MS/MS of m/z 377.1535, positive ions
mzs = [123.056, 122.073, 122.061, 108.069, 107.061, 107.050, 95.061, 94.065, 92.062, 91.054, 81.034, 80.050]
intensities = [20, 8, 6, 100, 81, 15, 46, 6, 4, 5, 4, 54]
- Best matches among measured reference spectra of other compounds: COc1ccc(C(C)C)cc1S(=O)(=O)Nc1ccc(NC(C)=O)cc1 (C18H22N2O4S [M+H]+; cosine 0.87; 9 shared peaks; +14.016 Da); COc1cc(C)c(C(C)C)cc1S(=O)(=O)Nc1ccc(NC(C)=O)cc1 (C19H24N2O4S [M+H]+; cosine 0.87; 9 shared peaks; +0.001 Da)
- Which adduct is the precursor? [M+H]+
- If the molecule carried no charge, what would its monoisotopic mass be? 376.1457
- Possible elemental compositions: C19H24N2O4S (+1.4 ppm), C24H21FO3 (-3.3 ppm), C19H21FN2O5 (+7.4 ppm); 108 CHNOPSFCl formulas within 10 ppm
- Formula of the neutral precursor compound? C19H24N2O4S
- Identify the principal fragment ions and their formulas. 122.073 C8H10O+; 122.061 C7H8NO+; 108.069 C6H8N2+; 107.061 C6H7N2+; 94.065 C6H8N+; 92.062 C7H8+; 91.054 C7H7+
- Which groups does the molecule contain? amide, aniline nitrogen, sulfonamide, benzene ring
- Give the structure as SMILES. CCCOc1cc(C)c(C)cc1S(=O)(=O)Nc1ccc(NC(C)=O)cc1
- Instrument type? Bruker timsTOF Pro 2
- CE: 60 eV
- CCS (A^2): 192.8
